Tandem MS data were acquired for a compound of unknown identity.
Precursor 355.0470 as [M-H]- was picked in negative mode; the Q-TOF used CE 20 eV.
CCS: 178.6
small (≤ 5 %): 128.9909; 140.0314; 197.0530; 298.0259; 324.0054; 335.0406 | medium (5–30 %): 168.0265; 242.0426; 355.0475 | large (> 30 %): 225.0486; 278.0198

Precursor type [M-H]-; M(neutral) = 355.0470 + 1.0073 = 356.0543 Da.
Formula: C16H12ClF3N2O2, +0.9 ppm, RDBE 10 (one of 145 candidates at 10 ppm).
Formulas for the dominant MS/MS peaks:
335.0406 C16H10ClF2N2O2-, loss of hydrogen fluoride (FH)
242.0426 C14H6F2NO-, loss of C2H5ClFNO
168.0265 C8H4F2NO-, loss of C8H7ClFNO
140.0314 C7H4F2N-, loss of C9H7ClFNO2
Answer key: 2-[(4-chloro-2-fluorophenyl)formamido]-2-(3,4-difluorophenyl)-N-methylacetamide (C16H12ClF3N2O2); SMILES c1(F)ccc(C(NC(=O)c2ccc(Cl)cc2F)C(=O)NC)cc1F
